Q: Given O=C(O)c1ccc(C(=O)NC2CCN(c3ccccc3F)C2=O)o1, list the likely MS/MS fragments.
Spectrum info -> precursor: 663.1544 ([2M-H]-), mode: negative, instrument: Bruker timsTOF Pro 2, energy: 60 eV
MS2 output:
add_peak(93.0338, 5.0)  add_peak(94.0284, 2.4)  add_peak(108.0439, 2.3)  add_peak(110.0399, 10.9)  add_peak(118.0290, 2.2)
add_peak(120.0452, 48.4)  add_peak(136.0405, 11.8)  add_peak(163.0674, 57.9)  add_peak(164.0353, 3.1)  add_peak(171.0556, 2.4)
add_peak(176.0357, 4.7)  add_peak(199.0508, 12.1)  add_peak(219.0573, 100.0)  add_peak(223.0883, 7.6)  add_peak(225.0675, 8.4)
add_peak(245.0729, 2.2)  add_peak(259.0890, 15.4)  add_peak(287.0834, 99.0)
Ion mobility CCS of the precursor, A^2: 248.9
